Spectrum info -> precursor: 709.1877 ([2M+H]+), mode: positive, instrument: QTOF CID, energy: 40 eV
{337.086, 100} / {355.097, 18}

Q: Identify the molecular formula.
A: C15H18N2O6S
